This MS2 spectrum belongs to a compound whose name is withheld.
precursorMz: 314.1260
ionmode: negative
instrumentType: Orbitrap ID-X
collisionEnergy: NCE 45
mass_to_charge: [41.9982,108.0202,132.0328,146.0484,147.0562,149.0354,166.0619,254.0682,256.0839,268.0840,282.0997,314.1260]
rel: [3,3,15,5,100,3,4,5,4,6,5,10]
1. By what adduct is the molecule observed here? [M-H]-
2. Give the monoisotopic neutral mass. 315.1331
3. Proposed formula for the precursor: C15H16N5O3-
4. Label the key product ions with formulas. 268.0840 C13H10N5O2-, 147.0562 C8H7N2O-, 132.0328 C7H4N2O-
5. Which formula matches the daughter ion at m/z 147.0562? C8H7N2O-
6. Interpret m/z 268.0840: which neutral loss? C2H6O
7. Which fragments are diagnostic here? 41.9982 = cyanate
8. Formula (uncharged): C15H17N5O3
9. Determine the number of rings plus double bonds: 10
10. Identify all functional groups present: amide, methoxy, benzene ring, imidazole, pyrazole
11. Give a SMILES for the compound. COCCn1ccc(NC(=O)c2ccc3c(c2)[nH]c(=O)n3C)n1
